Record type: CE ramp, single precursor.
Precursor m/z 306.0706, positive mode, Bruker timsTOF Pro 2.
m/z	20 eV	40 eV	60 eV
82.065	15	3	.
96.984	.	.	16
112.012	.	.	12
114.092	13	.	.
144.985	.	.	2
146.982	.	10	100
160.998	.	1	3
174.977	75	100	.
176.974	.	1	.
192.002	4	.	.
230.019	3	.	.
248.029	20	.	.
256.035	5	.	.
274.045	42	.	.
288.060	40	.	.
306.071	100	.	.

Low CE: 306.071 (C13H15ClF2NO3+) most intense. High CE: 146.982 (C6H2ClF2+) most intense.
Note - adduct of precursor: [M+H]+
Note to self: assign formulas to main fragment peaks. 288.060 C13H13ClF2NO2+; 274.045 C12H11ClF2NO2+; 248.029 C10H9ClF2NO2+; 174.977 C7H2ClF2O+; 146.982 C6H2ClF2+; 114.092 C6H12NO+; 112.012 C6H2F2+; 82.065 C5H8N+
What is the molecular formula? C13H14ClF2NO3
What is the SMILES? COC1CC(CO)N(C(=O)c2cc(F)c(Cl)cc2F)C1
